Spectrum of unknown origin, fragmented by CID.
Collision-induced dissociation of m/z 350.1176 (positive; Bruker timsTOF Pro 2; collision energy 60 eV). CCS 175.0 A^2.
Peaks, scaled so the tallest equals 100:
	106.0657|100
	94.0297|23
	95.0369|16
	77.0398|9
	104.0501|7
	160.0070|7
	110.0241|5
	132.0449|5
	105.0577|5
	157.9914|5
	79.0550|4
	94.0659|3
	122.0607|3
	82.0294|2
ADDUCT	[M+H]+
NEUTRAL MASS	349.1096
PRECURSOR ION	C16H20N3O4S+
FRAGMENTS	160.0070 C5H6NO3S+; 132.0449 C8H6NO+; 106.0657 C7H8N+; 105.0577 C7H7N+; 104.0501 C7H6N+; 95.0369 C5H5NO+; 94.0297 C5H4NO+; 77.0398 C6H5+
DIAGNOSTIC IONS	77.0398 = phenyl
FORMULA	C16H19N3O4S
RDBE	9
GROUPS	amide; aniline nitrogen; sulfonamide; benzene ring; pyridine
SMILES	CC(C)Oc1ccc(S(=O)(=O)Nc2ccc(CC(N)=O)cc2)cn1
